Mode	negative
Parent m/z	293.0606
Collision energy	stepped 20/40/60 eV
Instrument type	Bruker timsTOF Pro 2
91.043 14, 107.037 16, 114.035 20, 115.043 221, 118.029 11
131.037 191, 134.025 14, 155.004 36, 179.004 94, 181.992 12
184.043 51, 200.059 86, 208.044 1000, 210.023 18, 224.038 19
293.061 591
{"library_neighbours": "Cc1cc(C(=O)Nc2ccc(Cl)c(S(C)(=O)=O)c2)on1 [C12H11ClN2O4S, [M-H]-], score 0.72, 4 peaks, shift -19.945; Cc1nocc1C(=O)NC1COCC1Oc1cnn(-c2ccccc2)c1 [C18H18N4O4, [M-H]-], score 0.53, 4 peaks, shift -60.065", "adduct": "[M-H]-", "neutral_mass": "294.0674", "formula": "C13H14N2O4S", "fragments": "200.059 C11H8N2O2-; 184.043 C8H10NO2S-; 179.004 C8H5NO2S-; 155.004 C6H5NO2S-", "smiles": "C(C)S(=O)(=O)c1ccc(NC(=O)c2cc(C)no2)cc1"}
